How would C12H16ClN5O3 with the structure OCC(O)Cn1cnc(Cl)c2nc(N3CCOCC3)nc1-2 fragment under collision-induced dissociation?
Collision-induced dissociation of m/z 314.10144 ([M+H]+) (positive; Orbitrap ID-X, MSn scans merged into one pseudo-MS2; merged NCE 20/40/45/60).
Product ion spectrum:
mz 57.03339 intens 31; mz 106.03981 intens 46; mz 133.05070 intens 112; mz 155.01164 intens 34
mz 160.06159 intens 127; mz 169.02745 intens 46; mz 178.07226 intens 38; mz 196.03826 intens 267
mz 240.06458 intens 833; mz 314.10088 intens 999
